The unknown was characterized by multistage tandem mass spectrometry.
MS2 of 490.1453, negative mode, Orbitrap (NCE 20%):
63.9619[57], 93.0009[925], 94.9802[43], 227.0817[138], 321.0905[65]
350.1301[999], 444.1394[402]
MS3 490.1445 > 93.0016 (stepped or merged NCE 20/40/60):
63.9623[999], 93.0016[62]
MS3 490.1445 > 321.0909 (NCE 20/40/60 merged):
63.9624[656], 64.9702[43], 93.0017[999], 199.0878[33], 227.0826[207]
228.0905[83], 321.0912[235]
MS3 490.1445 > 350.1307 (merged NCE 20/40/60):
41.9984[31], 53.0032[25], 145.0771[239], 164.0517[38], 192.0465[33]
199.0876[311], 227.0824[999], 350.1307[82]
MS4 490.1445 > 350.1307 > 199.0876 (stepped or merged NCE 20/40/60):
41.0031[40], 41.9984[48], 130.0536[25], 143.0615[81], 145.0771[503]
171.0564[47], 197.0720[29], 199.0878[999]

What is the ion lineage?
C23H25FN3O6S- -(C21H20FN3O4)-> C2H5O2S-
C23H25FN3O6S- -(C8H8FNO2)-> C15H17N2O4S-
C23H25FN3O6S- -(C3H8O4S)-> C20H17FN3O2- -(C8H6FNO)-> C12H11N2O-
Precursor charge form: [M+HCOO]-. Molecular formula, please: C22H24FN3O4S. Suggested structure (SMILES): CCS(=O)(=O)N1CCCc2cc(NC(=O)C3CC(=O)N(c4ccc(F)cc4)C3)ccc21.
